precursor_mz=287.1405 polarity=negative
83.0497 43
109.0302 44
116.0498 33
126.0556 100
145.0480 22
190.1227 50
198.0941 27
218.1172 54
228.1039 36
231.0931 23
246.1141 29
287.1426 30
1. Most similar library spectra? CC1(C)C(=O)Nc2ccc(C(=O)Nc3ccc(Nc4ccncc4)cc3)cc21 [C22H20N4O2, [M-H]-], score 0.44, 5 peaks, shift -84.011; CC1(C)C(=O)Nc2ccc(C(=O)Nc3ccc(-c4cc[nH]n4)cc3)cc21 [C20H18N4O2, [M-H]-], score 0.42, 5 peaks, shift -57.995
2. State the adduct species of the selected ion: [M-H]-
3. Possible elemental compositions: C9H20N8OS (-1.0 ppm), C16H20N2O3 (+1.3 ppm), C12H24F3O2P (+4.1 ppm), C14H25O4P (-4.4 ppm), C10H21N6O2P (+4.9 ppm); 20 CHNOPSFCl formulas within 10 ppm
4. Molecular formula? C16H20N2O3
5. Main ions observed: 228.1039 C14H14NO2-; 116.0498 C8H6N-
6. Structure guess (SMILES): Cc1noc(C)c1C(C)C(=O)NCc1ccccc1CO
7. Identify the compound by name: 2-(3,5-dimethyl-1,2-oxazol-4-yl)-N-{[2-(hydroxymethyl)phenyl]methyl}propanamide
8. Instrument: Bruker timsTOF Pro 2
9. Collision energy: stepped 20/40/60 eV
10. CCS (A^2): 168.8
